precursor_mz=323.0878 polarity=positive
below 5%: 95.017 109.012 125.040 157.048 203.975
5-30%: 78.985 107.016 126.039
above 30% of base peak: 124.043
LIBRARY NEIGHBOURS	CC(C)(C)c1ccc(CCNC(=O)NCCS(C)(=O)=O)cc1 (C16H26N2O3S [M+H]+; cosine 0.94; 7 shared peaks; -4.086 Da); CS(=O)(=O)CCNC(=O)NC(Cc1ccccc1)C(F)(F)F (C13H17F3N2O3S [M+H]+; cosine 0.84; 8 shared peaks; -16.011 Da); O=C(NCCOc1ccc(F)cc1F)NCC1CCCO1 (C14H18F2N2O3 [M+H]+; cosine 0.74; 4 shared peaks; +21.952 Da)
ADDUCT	[M+H]+
NEUTRAL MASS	322.0799
FORMULA	C12H16F2N2O4S
FRAGMENTS	124.043 C3H10NO2S+; 107.016 C3H7O2S+; 95.017 C2H7O2S+; 78.985 CH3O2S+
SMILES	N(CCOc1ccc(F)cc1F)C(=O)NCCS(C)(=O)=O
INSTRUMENT	Bruker timsTOF Pro 2
COLLISION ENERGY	40 eV
CCS	166.4
